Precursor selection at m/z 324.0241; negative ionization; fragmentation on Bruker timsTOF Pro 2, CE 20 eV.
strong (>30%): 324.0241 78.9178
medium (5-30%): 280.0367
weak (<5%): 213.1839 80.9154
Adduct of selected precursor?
[M-H]-
What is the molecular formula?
C14H16BrNO3
Notable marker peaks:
78.9178 = bromide
Q: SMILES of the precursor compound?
CCN(CC1CC1)C(=O)c1cc(Br)cc(C(=O)O)c1
Name:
3-bromo-5-[(cyclopropylmethyl)(ethyl)carbamoyl]benzoic acid
